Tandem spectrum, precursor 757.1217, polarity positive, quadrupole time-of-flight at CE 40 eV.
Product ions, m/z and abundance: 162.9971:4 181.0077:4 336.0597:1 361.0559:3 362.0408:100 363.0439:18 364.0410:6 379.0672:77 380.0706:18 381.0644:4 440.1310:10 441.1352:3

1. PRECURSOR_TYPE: [2M+H]+
2. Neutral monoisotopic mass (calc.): 378.0598
3. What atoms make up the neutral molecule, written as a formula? C16H12F2N4O3S
4. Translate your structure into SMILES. NC(=O)c1ccc(OCC(F)F)c(NC(=O)c2nc3cccnc3s2)c1
